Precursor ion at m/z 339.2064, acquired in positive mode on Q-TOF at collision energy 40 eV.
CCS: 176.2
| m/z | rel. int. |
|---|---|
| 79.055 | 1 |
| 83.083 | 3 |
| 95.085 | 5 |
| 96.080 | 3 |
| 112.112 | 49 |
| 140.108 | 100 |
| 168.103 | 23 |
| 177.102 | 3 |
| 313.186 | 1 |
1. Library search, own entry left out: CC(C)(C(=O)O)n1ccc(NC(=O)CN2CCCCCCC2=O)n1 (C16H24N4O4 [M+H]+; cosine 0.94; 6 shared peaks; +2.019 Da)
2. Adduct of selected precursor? [M+H]+
3. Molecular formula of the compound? C21H26N2O2
4. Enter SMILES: O=C(CN1CCCCCCC1=O)NCCc1ccc2ccccc2c1
5. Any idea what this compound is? N-[2-(naphthalen-2-yl)ethyl]-2-(2-oxoazocan-1-yl)acetamide
